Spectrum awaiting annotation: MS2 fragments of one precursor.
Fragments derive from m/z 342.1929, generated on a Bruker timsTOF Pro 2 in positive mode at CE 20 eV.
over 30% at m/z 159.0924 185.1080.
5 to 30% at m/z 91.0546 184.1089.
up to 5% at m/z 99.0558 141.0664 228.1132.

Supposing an [M+H]+ ion, M works out to 342.1929 - 1.0073 = 341.1856 Da.
My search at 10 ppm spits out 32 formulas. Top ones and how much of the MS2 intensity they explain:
C9H25FN9O2P +1.0 ppm, 95%
C18H23N5O2 +1.3 ppm, 100%
C15H24FN5O3 -2.0 ppm, 98%
Result: C18H23N5O2 (+1.3 ppm, RDBE 10). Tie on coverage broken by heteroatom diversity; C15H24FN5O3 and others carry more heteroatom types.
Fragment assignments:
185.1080 C12H13N2+, loss of C6H11N3O2
184.1089 C8H14N3O2+, loss of C10H10N2
159.0924 C10H11N2+, loss of C8H13N3O2
141.0664 C6H9N2O2+, loss of C12H15N3
91.0546 C7H7+, loss of C11H17N5O2; benzyl/tropylium
Annotated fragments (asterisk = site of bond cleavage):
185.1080 *C(C)c1cnn(Cc2ccccc2)c1
184.1089 *C(C)NC(=O)N1CCNC(=O)CC1
159.0924 *c1cnn(Cc2ccccc2)c1
141.0664 *C(=O)N1CCNC(=O)CC1
Taken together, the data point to CC(NC(=O)N1CCNC(=O)CC1)c1cnn(Cc2ccccc2)c1 (C18H23N5O2).
